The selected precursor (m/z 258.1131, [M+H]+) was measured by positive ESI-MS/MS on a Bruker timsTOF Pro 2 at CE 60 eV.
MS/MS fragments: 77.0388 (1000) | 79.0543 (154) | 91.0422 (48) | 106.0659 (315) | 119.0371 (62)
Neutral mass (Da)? 257.1052
Parent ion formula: C15H16NO3+
Fragment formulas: 119.0371 C7H5NO+; 106.0659 C7H8N+; 91.0422 C6H5N+; 79.0543 C6H7+; 77.0388 C6H5+
Diagnostic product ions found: 77.0388 = phenyl
Which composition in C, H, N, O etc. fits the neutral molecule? C15H15NO3
Candidate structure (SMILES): COc1ccc(OC(=O)N(C)c2ccccc2)cc1
Q: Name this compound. 4-methoxyphenyl N-methyl-N-phenylcarbamate
